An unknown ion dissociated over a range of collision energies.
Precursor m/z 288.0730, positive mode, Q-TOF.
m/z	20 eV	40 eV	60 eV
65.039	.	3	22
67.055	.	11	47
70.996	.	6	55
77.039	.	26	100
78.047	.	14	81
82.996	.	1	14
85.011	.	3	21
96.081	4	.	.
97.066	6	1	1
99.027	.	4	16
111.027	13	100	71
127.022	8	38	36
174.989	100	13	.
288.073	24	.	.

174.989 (C6H7O2S2+) is most intense at low collision energy but is overtaken by 77.039 (C6H5+) at high collision energy.
adduct	[M+H]+
fragments	174.989 C6H7O2S2+, 111.027 C6H7S+, 99.027 C5H7S+, 78.047 C6H6+, 77.039 C6H5+, 67.055 C5H7+, 65.039 C5H5+
formula	C12H17NO3S2
smiles	Cc1cc(S(=O)(=O)N2CC3(CCOC3)C2)c(C)s1
